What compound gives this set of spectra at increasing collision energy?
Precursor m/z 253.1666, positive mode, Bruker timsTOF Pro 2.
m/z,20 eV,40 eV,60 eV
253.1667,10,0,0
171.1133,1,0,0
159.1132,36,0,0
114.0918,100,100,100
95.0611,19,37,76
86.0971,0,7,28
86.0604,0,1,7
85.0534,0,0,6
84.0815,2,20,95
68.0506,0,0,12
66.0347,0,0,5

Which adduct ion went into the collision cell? [M+H]+
Peak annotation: 159.1132 C7H15N2O2+, 114.0918 C6H12NO+, 95.0611 C5H7N2+, 86.0971 C5H12N+, 84.0815 C5H10N+, 68.0506 C4H6N+
Which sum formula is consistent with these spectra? C12H20N4O2
Structure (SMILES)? CCN1CCOCC1C(=O)NCc1c[nH]nc1C
